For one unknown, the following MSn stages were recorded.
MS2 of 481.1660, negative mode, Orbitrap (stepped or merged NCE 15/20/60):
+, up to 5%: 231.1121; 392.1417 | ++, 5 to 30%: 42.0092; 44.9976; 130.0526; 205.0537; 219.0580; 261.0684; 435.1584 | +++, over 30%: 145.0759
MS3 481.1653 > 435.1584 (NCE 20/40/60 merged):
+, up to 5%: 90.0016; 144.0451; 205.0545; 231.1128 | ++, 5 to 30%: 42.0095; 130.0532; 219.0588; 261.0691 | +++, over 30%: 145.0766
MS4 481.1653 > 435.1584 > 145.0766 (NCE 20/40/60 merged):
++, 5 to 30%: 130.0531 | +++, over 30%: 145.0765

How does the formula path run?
C23H25N6O4S- -(CH2O2)-> C22H23N6O2S- -(C13H14N4O2S)-> C9H9N2-
Adduct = [M+HCOO]-
Formula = C22H24N6O2S
Smiles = CCc1ccccc1-n1nnnc1SCC(=O)NCCc1c[nH]c2cc(OC)ccc12
Name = 2-[1-(2-ethylphenyl)tetrazol-5-yl]sulfanyl-N-[2-(6-methoxy-1H-indol-3-yl)ethyl]acetamide
